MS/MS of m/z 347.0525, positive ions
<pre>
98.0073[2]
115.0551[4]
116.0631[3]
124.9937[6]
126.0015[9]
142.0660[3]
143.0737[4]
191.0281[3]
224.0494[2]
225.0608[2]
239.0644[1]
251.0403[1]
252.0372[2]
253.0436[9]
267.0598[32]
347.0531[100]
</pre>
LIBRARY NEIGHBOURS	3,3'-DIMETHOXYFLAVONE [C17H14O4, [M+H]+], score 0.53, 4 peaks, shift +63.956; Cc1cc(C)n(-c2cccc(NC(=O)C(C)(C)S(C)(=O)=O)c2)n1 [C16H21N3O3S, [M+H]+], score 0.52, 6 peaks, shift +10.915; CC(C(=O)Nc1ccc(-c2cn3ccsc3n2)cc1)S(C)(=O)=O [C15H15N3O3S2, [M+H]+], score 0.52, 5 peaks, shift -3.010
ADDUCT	[M+H]+
NEUTRAL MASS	346.0446
FORMULA	C16H14N2O3S2
PRECURSOR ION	C16H15N2O3S2+
FRAGMENTS	267.0598 C15H11N2OS+, 253.0436 C14H9N2OS+, 115.0551 C9H7+
SMILES	CC(=Cc1ccc(S(C)(=O)=O)cc1)c1nc2sccc2c(=O)[nH]1
INSTRUMENT	Bruker timsTOF Pro 2
COLLISION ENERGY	20/40/60 eV combined
CCS	190.4
